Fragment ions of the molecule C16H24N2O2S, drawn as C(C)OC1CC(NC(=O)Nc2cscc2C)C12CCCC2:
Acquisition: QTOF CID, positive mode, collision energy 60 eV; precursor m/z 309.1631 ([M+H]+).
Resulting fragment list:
faint: 70.0657 [C4H8N+]	105.0701 [C8H9+]	107.0859 [C8H11+]	112.0220 [C5H6NS+]
moderate: 77.0392 [C6H5+]	91.0548 [C7H7+]	97.0111 [C5H5S+]	99.0143 [C4H5NS+]
intense: 79.0548 [C6H7+]	80.0500 [C5H6N+]	81.0578 [C5H7N+]	114.0376 [C5H8NS+]
